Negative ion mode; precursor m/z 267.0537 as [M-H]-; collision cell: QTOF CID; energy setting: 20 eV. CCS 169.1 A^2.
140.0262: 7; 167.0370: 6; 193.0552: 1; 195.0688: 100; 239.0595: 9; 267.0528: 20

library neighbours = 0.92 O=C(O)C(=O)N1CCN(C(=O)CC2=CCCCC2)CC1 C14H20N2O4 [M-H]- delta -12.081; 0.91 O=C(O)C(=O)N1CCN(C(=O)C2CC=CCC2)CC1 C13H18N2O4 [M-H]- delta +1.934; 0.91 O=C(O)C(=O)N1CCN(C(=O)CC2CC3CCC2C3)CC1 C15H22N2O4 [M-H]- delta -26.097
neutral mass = 268.0615
formula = C12H13ClN2O3
fragments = 239.0595 C11H12ClN2O2-; 195.0688 C10H12ClN2-; 167.0370 C8H8ClN2-; 140.0262 C7H7ClN-
groups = carboxylic acid; amide; aniline nitrogen; benzene ring; pyrrolidine; aryl chloride
smiles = c1(Cl)ccccc1N1CCC(NC(=O)C(=O)O)C1
